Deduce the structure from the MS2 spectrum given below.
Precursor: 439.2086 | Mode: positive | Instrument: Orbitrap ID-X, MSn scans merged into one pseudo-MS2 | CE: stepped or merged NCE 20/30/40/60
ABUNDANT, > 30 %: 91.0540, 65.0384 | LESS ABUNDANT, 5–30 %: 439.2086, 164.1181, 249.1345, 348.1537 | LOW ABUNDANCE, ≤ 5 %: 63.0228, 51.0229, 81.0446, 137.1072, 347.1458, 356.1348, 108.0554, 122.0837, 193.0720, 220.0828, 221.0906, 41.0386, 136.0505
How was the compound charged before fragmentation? [M+H]+. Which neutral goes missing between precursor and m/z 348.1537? C7H7. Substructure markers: 91.0540 = benzyl/tropylium. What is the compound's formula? C22H26N6O4. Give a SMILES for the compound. Cn1c(=O)c2c(nc3n2CC(C(C)(C)C)=NN3CC(=O)OCc2ccccc2)n(C)c1=O.
